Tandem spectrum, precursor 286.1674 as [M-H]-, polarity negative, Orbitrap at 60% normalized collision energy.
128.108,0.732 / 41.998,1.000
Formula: C15H21N5O
Diagnostic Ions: 41.998 = cyanate
Smiles: CCCC(C)CC(=O)NCc1ccc(-c2nn[nH]n2)cc1
